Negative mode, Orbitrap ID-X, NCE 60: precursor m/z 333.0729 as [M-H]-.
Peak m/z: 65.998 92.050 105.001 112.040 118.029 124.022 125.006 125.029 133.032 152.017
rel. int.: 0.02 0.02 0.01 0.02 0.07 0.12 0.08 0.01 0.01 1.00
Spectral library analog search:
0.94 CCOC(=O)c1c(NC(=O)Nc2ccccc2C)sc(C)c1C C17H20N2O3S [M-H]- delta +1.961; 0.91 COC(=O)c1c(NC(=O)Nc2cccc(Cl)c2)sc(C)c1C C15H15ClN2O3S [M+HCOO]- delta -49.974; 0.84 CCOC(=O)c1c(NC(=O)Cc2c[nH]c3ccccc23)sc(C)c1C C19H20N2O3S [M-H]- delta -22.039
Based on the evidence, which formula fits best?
C16H18N2O2S2
Assigned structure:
CCOC(=O)c1c(NC(=S)Nc2ccccc2)sc(C)c1C
